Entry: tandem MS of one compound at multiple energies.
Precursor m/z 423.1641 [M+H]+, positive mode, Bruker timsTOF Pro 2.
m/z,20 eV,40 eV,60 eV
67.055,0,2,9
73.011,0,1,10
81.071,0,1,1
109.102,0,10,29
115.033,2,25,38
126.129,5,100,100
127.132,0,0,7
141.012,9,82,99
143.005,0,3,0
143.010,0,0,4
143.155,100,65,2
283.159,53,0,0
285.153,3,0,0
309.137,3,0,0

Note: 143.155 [C8H19N2+] is the top peak at low CE, replaced by 126.129 [C8H16N+] once the energy is high.
FRAGMENTS: 283.159 C13H23N4OS+; 143.155 C8H19N2+; 141.012 C5H5N2OS+; 126.129 C8H16N+; 115.033 C4H7N2S+; 109.102 C8H13+
FORMULA: C18H26N6O2S2
SMILES: Cc1cnc(NC(=O)NCC2CCCC(CNC(=O)Nc3ncc(C)s3)C2)s1
